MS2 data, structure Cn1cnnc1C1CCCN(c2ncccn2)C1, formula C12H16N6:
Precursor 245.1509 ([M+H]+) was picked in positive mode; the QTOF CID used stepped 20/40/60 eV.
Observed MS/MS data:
strong (>30%): 150.1031 [C8H12N3+] 245.1517 [C12H17N6+]
medium (5-30%): 110.0720 [C5H8N3+] 122.0718 [C6H8N3+] 134.0718 [C7H8N3+] 135.0792 [C7H9N3+] 136.0873 [C7H10N3+]
weak (<5%): 79.0301 [C4H3N2+] 80.0505 [C5H6N+] 81.0476 95.0613 [C5H7N2+] 96.0568 [C4H6N3+] 107.0611 [C6H7N2+] 109.0764 [C6H9N2+] 121.0652 [C6H7N3+] 124.0875 [C6H10N3+] 138.1032 [C7H12N3+] 162.1031 [C9H12N3+]
CCS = 151.3
